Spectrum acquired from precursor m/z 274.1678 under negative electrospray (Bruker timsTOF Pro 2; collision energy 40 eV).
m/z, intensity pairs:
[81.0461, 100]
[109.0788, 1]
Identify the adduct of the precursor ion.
[M-H]-
Candidate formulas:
C14H21N5O (+1.7 ppm), C12H26N3O2P (-4.3 ppm), C9H21F4N5 (+6.4 ppm), C13H25NO5 (+6.6 ppm); 7 CHNOPSFCl formulas within 10 ppm
Formula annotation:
C14H21N5O
What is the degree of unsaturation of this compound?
7
Structural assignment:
CCn1nc(C)cc1C(=O)NCC(C)Cn1cccn1
Compound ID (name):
1-ethyl-3-methyl-N-[2-methyl-3-(1H-pyrazol-1-yl)propyl]-1H-pyrazole-5-carboxamide
